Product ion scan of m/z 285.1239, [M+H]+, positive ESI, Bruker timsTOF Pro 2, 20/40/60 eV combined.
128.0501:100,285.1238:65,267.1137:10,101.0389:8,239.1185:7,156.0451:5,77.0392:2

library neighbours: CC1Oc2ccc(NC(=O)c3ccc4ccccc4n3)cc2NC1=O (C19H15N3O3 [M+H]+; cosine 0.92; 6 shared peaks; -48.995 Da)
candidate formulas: C16H16N2O3 (+1.9 ppm), C13H23ClF2S (-3.8 ppm), C10H17N6O2P (+5.5 ppm), C14H13FN6 (-6.9 ppm), C13H20N2O3S (-10.0 ppm); 32 CHNOPSFCl formulas within 10 ppm
formula: C16H16N2O3
smiles: O=C(O)C1CCN(C(=O)c2nccc3ccccc23)CC1
name: 1-(isoquinoline-1-carbonyl)piperidine-4-carboxylic acid
